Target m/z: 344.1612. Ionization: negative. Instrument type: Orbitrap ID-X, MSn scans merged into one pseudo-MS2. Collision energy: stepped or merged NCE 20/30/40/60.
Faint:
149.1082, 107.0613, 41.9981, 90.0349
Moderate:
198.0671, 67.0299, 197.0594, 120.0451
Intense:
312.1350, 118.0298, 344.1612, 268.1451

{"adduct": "[M-H]-", "neutral_mass": "345.1689", "candidate_formulas": "C18H23N3O4 (-1.1 ppm), C10H25ClFN7O3 (-1.9 ppm), C11H29ClN5O3P (-3.4 ppm), C17H26F2NO2P (+4.5 ppm), C19H19N7 (-5.0 ppm); 24 CHNOPSFCl formulas within 5 ppm", "formula": "C18H23N3O4", "fragments": "312.1350 C17H18N3O3-; 268.1451 C16H18N3O-; 118.0298 C7H4NO-", "diagnostic_ions": "41.9981 = cyanate", "smiles": "C(CC)(CC)n1nccc1C(=O)NC(C(=O)OC)c1cccc(O)c1"}
